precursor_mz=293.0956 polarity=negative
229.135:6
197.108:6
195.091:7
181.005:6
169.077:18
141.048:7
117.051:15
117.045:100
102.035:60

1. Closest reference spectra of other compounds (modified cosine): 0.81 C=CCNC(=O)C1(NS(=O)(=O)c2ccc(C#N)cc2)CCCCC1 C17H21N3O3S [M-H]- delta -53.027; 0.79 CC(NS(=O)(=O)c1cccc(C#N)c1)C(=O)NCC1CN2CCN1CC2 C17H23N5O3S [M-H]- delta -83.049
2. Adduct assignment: [M-H]-
3. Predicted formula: C14H18N2O3S
4. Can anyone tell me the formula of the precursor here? C14H17N2O3S-
5. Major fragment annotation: 102.035 C7H4N-
6. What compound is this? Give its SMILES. COC1CCCCC1NS(=O)(=O)c1ccccc1C#N
7. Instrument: Bruker timsTOF Pro 2
8. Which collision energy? 40 eV
9. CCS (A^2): 165.9
